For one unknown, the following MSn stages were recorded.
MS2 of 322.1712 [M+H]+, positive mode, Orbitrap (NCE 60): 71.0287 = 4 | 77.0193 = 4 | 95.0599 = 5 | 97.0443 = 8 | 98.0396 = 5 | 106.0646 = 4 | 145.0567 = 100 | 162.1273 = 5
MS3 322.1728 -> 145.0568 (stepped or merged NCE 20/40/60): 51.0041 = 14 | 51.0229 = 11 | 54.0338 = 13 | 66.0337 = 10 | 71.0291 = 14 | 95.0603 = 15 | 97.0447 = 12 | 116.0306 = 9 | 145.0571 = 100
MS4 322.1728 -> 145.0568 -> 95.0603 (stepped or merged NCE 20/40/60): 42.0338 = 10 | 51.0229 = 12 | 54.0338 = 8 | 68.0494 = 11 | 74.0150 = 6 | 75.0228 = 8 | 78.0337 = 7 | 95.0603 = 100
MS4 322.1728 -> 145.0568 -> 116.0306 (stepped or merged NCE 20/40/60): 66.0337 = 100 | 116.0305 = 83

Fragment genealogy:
C17H22F2N3O+ -(C11H15NO)-> C6H7F2N2+ -(CF2)-> C5H7N2+
C17H22F2N3O+ -(C11H15NO)-> C6H7F2N2+ -(CH3N)-> C5H4F2N+
Identify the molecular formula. C17H21F2N3O
Inferred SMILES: CCC(C)c1ccc(NC(=O)Cn2nc(C(F)F)cc2C)cc1
